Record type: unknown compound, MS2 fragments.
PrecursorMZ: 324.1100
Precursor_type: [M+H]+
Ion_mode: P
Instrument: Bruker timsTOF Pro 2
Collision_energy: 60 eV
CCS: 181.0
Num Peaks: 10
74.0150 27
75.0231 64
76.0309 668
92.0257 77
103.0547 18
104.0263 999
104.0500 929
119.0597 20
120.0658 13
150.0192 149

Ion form [M+H]+; neutral M computed as 324.1100 - 1.0073 = 323.1027.
10 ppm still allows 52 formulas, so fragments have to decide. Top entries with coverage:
C13H14FN5O4 -0.8 ppm, 100%
C14H18N3O4P -2.4 ppm, 100%
C16H13N5O3 +2.7 ppm, 100%
C14H10FN9 -4.9 ppm, 100%
C16H13N5O3 and C14H10FN9 tie on the fragments. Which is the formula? C16H13N5O3 (+2.7 ppm, RDBE 13).
Which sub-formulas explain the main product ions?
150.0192 C7H4NO3+, loss of C9H10N4
104.0500 C7H6N+, loss of C9H8N4O3
76.0309 C6H4+, loss of C10H10N5O3
75.0231 C6H3+, loss of C10H11N5O3
Pretty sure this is O=C(NCc1nc(-c2ccccc2)n[nH]1)c1cccc([N+](=O)[O-])c1 - formula checks out as C16H13N5O3.
